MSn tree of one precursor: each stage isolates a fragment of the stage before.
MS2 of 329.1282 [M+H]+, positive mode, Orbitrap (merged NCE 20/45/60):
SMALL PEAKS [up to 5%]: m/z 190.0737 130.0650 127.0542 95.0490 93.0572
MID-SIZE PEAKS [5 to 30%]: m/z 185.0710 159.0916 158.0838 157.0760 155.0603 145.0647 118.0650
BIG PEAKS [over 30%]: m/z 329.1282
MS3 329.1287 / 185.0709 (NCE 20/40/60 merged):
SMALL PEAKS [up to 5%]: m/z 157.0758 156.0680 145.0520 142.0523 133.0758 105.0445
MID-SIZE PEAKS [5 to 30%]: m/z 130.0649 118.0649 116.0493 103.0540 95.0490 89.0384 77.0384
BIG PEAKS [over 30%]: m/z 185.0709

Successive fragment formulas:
C21H17N2O2+, minus C10H8O gives C11H9N2O+
{"formula": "C21H16N2O2", "smiles": "c1cccc2c(OC(=O)c3cnn(-c4ccccc4)c3C)cccc12"}
